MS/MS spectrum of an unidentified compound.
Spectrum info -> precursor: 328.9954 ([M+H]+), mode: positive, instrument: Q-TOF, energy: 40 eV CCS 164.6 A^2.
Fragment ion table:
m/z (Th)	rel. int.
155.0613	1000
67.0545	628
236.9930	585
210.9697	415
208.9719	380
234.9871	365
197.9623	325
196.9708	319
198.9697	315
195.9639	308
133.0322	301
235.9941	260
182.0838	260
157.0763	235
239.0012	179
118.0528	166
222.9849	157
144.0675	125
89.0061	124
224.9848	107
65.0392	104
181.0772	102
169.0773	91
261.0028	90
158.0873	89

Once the [M+H]+ adduct is accounted for, M = 328.9954 - 1.0073 = 327.9881 Da.
The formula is C12H13BrN2O2S (0.0 ppm, RDBE 7).
Peak-by-peak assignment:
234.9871 C10H8BrN2+, loss of C2H6O2S
208.9719 C8H6BrN2+, loss of C4H8O2S
196.9708 C7H6BrN2+, loss of C5H8O2S
195.9639 C7H5BrN2+, loss of C5H9O2S
155.0613 C10H7N2+, loss of C2H7BrO2S
133.0322 C5H9O2S+, loss of C7H5BrN2
67.0545 C5H7+, loss of C7H7BrN2O2S
The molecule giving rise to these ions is N#Cc1cc(Br)ccc1NCC1CCCS1(=O)=O (C12H13BrN2O2S).
